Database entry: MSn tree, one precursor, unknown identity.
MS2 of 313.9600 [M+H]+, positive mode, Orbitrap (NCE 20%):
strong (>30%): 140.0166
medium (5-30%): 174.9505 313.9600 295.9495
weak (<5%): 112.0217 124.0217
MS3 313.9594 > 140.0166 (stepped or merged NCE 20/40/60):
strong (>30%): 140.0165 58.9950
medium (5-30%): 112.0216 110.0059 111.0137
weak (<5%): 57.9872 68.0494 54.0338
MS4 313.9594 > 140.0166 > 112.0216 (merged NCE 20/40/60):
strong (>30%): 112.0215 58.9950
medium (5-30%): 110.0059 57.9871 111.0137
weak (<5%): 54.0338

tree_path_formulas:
C10H9BrN3O2S+ -(C4H3BrN2O)-> C6H6NOS+ -(CO)-> C5H6NS+
Provide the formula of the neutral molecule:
C10H8BrN3O2S
Structure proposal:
C1(Oc2ncc(Br)cn2)(c2nccs2)COC1
